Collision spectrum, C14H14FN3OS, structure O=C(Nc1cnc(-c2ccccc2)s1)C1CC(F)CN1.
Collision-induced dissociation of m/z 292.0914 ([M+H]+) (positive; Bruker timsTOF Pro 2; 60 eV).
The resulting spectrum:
68.0509 : 39 = C4H6N+; 74.0068 : 28; 88.0569 : 100 = C4H7FN+; 104.0504 : 40 = C4H7FNO+; 106.0662 : 22; 121.0122 : 58; 150.0370 : 22; 177.0485 : 29 = C9H9N2S+
Ion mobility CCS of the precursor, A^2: 168.1
